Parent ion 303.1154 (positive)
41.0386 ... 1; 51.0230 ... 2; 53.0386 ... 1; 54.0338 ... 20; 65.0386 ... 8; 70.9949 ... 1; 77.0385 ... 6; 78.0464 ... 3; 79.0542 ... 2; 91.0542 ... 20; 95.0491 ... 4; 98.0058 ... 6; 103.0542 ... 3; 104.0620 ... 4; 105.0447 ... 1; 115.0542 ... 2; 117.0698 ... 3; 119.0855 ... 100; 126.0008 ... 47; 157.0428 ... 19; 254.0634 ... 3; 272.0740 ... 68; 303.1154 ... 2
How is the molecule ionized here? [M+H]+. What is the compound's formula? C16H18N2O2S. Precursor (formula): C16H19N2O2S+. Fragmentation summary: 272.0740 C15H14NO2S+; 126.0008 C5H4NOS+; 119.0855 C9H11+. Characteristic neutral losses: CH5N (methylamine) to 272.0740. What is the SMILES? CNC(=O)c1ccsc1NC(=O)Cc1ccc(C)cc1C. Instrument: Orbitrap ID-X, MSn scans merged into one pseudo-MS2. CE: stepped or merged NCE 15/20/40/60.
